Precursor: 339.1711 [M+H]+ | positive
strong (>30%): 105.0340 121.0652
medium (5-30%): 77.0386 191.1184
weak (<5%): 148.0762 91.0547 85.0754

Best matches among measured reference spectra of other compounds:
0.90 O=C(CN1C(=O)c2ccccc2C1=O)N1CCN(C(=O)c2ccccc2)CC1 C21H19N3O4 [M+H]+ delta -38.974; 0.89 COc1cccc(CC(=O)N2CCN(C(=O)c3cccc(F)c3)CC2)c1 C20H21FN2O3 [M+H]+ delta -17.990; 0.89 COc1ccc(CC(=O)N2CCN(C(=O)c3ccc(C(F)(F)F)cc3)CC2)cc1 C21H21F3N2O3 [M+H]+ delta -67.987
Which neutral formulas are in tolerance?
C14H28Cl2N4O (-0.6 ppm), C20H22N2O3 (+2.3 ppm), C17H29ClF2S (-2.5 ppm); 45 CHNOPSFCl formulas within 10 ppm
Based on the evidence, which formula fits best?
C20H22N2O3
Which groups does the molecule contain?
amide; methoxy; benzene ring; piperazine
Enter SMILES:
c1(C(=O)N2CCN(C(=O)Cc3ccc(OC)cc3)CC2)ccccc1
Instrument:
Bruker timsTOF Pro 2
Collision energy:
40 eV
Collision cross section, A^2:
185.1
